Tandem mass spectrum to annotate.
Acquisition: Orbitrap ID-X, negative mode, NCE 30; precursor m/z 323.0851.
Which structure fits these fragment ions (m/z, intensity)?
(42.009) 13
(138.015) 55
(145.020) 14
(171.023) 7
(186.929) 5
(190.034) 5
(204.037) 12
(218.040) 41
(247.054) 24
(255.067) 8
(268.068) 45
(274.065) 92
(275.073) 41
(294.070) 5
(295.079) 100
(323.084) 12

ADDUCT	[M-H]-
PRECURSOR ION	C16H9F2N6-
FRAGMENTS	247.054 C10H5F2N6-
FORMULA	C16H10F2N6
GROUPS	benzene ring, pyrazole, aryl fluoride
SMILES	Fc1cc(F)cc(-c2[nH]ncc2-c2nnnn2-c2ccccc2)c1
